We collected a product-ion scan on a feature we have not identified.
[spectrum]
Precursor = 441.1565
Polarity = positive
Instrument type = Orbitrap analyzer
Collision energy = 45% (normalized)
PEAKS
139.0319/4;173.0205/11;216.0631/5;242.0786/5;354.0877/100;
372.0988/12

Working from [M+H]+: M = 441.1565 - 1.0073 = 440.1492 Da.
Formula: C20H23F3N4O2S, -0.4 ppm, RDBE 10 (one of 120 candidates at 5 ppm).
Assigned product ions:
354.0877 C16H15F3N3OS+, loss of morpholine (C4H9NO)
242.0786 C12H11F3NO+, loss of C8H13N3OS
216.0631 C10H9F3NO+, loss of C10H15N3OS
173.0205 C8H4F3O+, loss of C12H20N4OS
139.0319 C6H7N2S+, loss of C14H17F3N2O2
This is 4-[(2-{4-[3-(TRIFLUOROMETHYL)BENZOYL]PIPERAZIN-1-YL}-1,3-THIAZOL-4-YL)METHYL]MORPHOLINE (C20H23F3N4O2S): O=C(c1cccc(C(F)(F)F)c1)N1CCN(c2nc(CN3CCOCC3)cs2)CC1
